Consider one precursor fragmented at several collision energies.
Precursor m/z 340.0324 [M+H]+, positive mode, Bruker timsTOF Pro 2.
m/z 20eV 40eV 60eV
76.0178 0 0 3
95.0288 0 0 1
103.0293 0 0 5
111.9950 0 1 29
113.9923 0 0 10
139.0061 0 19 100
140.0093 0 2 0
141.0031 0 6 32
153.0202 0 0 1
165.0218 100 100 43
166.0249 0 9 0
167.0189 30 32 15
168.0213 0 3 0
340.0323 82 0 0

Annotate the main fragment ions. 165.0218 C8H6ClN2+
What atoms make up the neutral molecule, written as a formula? C14H11ClFN3O2S
SMILES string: O=S(=O)(NCc1cn2cc(Cl)ccc2n1)c1ccc(F)cc1
